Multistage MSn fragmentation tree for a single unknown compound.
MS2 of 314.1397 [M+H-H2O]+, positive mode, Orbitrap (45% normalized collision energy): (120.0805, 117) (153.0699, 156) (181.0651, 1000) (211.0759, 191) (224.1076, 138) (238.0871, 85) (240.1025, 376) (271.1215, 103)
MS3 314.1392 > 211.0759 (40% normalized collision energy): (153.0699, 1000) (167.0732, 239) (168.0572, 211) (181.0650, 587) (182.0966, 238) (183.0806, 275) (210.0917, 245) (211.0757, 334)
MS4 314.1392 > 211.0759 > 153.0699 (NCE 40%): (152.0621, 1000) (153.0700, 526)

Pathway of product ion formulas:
C18H20NO4+ -(C4H9NO2)-> C14H11O2+ -(C2H2O2)-> C12H9+
FORMULA	C18H21NO5
CLASS	Alkaloids and derivatives > Amaryllidaceae alkaloids > Tazettine-type amaryllidaceae alkaloids
NAME	Tazettine
SMILES	COC1C=CC23c4cc5c(cc4COC2(O)CN(C)C3C1)OCO5
REPORTED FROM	Lycoris radiata, Hippeastrum puniceum and 39 more
